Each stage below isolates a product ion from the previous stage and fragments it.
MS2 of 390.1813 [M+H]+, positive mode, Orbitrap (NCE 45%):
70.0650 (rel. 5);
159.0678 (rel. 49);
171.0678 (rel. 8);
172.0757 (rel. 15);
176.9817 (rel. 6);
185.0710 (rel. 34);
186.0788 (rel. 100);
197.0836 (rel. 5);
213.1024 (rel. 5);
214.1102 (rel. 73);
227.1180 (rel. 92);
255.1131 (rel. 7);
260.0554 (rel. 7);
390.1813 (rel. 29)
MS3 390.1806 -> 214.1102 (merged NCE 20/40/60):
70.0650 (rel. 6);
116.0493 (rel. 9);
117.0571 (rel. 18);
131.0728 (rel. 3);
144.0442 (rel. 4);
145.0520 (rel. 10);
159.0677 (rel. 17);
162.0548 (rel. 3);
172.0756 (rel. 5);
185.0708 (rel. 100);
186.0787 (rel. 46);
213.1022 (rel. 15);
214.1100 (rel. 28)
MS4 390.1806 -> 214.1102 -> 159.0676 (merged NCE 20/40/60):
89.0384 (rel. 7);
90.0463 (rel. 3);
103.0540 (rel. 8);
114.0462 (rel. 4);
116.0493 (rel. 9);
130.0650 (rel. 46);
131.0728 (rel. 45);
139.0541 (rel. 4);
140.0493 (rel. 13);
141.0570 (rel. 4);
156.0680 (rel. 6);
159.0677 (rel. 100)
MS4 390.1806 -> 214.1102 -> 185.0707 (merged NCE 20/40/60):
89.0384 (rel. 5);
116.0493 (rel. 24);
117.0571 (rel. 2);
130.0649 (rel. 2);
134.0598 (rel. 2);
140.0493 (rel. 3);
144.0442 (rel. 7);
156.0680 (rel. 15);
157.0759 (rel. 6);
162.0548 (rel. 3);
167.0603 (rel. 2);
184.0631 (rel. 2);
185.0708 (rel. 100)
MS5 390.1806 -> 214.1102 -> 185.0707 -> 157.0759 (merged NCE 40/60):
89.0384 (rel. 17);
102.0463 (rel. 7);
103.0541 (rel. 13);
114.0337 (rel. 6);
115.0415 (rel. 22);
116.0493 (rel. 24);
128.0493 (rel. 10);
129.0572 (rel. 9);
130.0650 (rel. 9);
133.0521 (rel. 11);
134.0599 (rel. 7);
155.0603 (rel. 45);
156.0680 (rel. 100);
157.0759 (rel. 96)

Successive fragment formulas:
C23H24N3O3+ -(C10H10NO2)-> C13H14N2O+ -(C3H5N)-> C10H9NO+
C23H24N3O3+ -(C10H10NO2)-> C13H14N2O+ -(C2H5)-> C11H9N2O+ -(CO)-> C10H9N2+
Which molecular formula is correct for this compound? C23H23N3O3. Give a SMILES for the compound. CC(=O)c1ccc(NC(=O)COc2cccc3ccc(N4CCCC4)nc23)cc1.
